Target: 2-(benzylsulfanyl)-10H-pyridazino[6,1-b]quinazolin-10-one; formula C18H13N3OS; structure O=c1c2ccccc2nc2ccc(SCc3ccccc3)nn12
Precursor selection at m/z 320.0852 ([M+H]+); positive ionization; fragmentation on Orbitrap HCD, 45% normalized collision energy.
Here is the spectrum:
m/z (Th),I,annotation
44.979,0.427,CHS+
83.085,0.058,
91.054,0.167,C7H7+
123.026,1.000,C7H7S+
198.066,0.258,C11H8N3O+
228.023,0.060,C11H6N3OS+
229.031,0.370,C11H7N3OS+
286.098,0.047,
